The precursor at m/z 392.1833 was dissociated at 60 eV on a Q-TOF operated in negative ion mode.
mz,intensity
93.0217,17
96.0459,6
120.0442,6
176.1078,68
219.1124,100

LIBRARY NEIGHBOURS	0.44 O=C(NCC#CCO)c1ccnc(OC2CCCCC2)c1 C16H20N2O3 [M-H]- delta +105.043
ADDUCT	[M+HCOO]-
NEUTRAL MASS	347.1845
CANDIDATE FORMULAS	C11H25N9O2S (-0.3 ppm), C10H27ClFN7O3 (+0.9 ppm), C9H27FN7O4P (+1.4 ppm), C18H25N3O4 (+1.7 ppm); 35 CHNOPSFCl formulas within 10 ppm
FORMULA	C18H25N3O4
SMILES	NC(=O)C1(O)CCN(C(=O)c2ccnc(OC3CCCCC3)c2)CC1
NAME	1-[2-(cyclohexyloxy)pyridine-4-carbonyl]-4-hydroxypiperidine-4-carboxamide
